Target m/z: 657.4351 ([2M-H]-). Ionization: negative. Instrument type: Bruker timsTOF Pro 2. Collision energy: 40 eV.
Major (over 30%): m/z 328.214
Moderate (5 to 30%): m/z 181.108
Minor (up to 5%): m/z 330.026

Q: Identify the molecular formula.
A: C18H27N5O
Q: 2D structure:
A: Cc1nc(C(C)C)ccc1CN(C)CC1OCCC1c1ncn[nH]1
